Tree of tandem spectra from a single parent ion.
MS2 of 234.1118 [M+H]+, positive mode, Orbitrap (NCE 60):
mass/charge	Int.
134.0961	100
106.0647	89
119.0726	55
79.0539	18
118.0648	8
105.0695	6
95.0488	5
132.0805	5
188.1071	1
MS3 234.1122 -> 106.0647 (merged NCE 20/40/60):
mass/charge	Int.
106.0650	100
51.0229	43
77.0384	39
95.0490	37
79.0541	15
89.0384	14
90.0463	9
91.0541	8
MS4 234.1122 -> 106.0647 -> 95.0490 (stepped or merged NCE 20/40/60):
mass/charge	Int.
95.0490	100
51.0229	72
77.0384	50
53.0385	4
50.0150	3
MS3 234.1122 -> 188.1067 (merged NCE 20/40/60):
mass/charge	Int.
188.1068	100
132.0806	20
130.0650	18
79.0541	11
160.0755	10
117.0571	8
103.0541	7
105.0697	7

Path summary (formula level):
C13H16NO3+ -(C6H8O3)-> C7H8N+
C13H16NO3+ -(CH2O2)-> C12H14NO+
- Candidate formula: C13H15NO3
- Proposed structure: CCc1ccccc1N1CC(C(=O)O)CC1=O
